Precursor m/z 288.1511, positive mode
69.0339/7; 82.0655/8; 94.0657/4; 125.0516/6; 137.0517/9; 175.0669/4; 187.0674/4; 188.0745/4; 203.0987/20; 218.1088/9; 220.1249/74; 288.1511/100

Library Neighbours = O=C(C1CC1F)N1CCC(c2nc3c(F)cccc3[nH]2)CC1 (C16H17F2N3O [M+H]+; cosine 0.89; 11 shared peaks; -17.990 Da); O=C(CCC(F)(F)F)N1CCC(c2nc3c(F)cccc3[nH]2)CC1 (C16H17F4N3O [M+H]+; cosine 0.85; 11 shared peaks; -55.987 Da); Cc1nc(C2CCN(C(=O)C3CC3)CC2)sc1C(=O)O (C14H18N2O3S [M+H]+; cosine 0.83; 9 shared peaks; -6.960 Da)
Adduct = [M+H]+
Candidate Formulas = C16H18FN3O (+1.5 ppm), C15H23ClFNO (-4.9 ppm), C11H18F5N3 (+6.0 ppm), C9H15F2N9 (+6.9 ppm), C11H24F2NO3P (-8.2 ppm); 17 CHNOPSFCl formulas within 10 ppm
Formula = C16H18FN3O
Smiles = O=C(C1CC1)N1CCC(c2nc3c(F)cccc3[nH]2)CC1
Name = 2-(1-cyclopropanecarbonylpiperidin-4-yl)-4-fluoro-1H-1,3-benzodiazole
Instrument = Bruker timsTOF Pro 2
Collision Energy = stepped 20/40/60 eV
Ccs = 163.3
